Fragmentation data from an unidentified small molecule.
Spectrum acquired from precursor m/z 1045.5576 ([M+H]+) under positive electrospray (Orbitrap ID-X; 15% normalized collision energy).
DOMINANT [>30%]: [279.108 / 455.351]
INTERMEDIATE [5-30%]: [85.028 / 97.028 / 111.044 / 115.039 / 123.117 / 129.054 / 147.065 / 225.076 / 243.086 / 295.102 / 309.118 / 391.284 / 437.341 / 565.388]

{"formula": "C52H84O21", "name": "Jujuboside B", "smiles": "CC(C)=CC1CC(C)(O)C2C3CCC4C5(C)CCC(OC6OCC(O)C(OC7OC(CO)C(O)C(O)C7OC7OCC(O)C(O)C7O)C6OC6OC(C)C(O)C(O)C6O)C(C)(C)C5CCC4(C)C34COC2(C4)O1", "main_family": "Rhamnaceae"}
